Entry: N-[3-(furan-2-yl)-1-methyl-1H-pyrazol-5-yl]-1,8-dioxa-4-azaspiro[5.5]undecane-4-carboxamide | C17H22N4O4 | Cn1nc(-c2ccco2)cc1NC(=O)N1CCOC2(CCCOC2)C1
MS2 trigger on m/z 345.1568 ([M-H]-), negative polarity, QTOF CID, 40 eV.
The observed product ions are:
69.0335:52[C4H5O-] 96.0810:663[C6H10N-] 99.0443:999[C5H7O2-] 108.0812:129[C7H10N-] 126.0915:33[C7H12NO-] 138.0920:36[C8H12NO-] 147.0438:244 162.0669:746[C8H8N3O-] 173.0238:30 188.0464:116[C9H6N3O2-] 245.1042:47[C12H13N4O2-] 345.1566:91[C17H21N4O4-]
CCS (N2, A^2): 188.5
